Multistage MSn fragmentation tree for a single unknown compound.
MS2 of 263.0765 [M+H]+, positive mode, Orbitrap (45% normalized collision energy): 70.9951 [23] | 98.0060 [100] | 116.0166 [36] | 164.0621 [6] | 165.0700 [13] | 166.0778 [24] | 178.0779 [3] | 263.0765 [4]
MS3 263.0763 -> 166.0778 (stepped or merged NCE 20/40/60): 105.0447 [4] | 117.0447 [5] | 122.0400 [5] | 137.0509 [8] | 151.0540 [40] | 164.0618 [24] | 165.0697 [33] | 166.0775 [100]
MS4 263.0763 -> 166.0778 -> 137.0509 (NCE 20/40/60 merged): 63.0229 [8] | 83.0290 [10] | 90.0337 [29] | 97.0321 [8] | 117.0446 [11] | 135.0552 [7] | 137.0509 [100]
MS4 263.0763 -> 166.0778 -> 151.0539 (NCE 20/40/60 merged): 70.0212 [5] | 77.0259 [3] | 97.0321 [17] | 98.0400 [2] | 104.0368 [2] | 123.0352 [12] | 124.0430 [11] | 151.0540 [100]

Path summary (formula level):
C12H12FN4S+ -(C4H3NS)-> C8H9FN3+ -(CH3N)-> C7H6FN2+
C12H12FN4S+ -(C4H3NS)-> C8H9FN3+ -(CH3)-> C7H6FN3+
What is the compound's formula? C12H11FN4S. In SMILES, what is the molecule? Cn1c(NCc2cscn2)nc2c(F)cccc21. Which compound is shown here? 4-fluoro-1-methyl-N-[(1,3-thiazol-4-yl)methyl]-1H-1,3-benzodiazol-2-amine.
